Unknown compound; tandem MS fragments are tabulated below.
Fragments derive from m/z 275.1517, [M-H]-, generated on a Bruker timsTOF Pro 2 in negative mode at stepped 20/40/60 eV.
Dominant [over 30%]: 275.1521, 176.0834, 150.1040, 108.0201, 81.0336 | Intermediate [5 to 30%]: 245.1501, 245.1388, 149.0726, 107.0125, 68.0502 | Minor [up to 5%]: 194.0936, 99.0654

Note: [M-H]- assumed; M = 275.1517 + 1.0073 = 276.1590 Da.
Note: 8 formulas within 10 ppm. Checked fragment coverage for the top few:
C14H20N4O2 +1.3 ppm, 97%
C9H21ClN8 +4.4 ppm, 90%
C12H25N2O3P -4.7 ppm, 62%
The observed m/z 245.1388 matches C13H17N4O-, which is contained in C14H20N4O2 and absent from C9H21ClN8.
Best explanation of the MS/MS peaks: C14H20N4O2 (+1.3 ppm, RDBE 7).
Subformula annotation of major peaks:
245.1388 C13H17N4O-, loss of formaldehyde (CH2O)
176.0834 C9H10N3O-, loss of C5H9NO
150.1040 C8H12N3-, loss of C6H7NO2
149.0726 C8H9N2O-, loss of C6H10N2O
108.0201 C4H2N3O-, loss of C10H17NO
107.0125 C6H3O2-, loss of C8H16N4
81.0336 C5H5O-, loss of C9H14N4O
68.0502 C4H6N-, loss of C10H13N3O2
Fragment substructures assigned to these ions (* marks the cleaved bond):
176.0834 *C(=O)Nc1cnn(C(C)C2CC2)c1
150.1040 *Nc1cnn(C(C)C2CC2)c1
108.0201 *C(=O)Nc1cnn(*)c1
81.0336 *C1C2COCC12
Annotation: CC(C1CC1)n1cc(NC(=O)NC2C3COCC32)cn1, C14H20N4O2
